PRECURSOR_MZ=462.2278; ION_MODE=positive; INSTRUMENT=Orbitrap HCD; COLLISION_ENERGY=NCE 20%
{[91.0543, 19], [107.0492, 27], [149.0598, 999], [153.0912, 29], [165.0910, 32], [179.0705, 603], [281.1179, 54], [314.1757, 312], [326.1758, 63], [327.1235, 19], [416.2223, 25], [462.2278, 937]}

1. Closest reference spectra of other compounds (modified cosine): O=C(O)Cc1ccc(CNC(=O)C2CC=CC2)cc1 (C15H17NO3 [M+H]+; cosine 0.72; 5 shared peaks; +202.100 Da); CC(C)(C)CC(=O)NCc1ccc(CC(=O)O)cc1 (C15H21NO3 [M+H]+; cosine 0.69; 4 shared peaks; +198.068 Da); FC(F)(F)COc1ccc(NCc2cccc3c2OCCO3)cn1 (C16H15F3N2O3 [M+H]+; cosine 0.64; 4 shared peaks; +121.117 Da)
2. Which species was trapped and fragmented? [M+H]+
3. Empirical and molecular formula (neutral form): C28H31NO5
4. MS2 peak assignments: 326.1758 C20H24NO3+, 314.1757 C19H24NO3+, 281.1179 C18H17O3+, 179.0705 C10H11O3+, 149.0598 C9H9O2+
5. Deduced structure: COc1cc(C(=O)N(CCCc2ccccc2)Cc2ccc(CC(=O)O)cc2)cc(OC)c1C
